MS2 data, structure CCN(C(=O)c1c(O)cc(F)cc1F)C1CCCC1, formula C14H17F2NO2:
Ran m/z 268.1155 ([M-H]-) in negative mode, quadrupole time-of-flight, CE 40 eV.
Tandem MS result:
89.004[10%]
109.010[5%]
128.008[22%]
129.016[100%]
142.024[2%]
200.053[3%]
268.116[9%]
CCS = 159.3
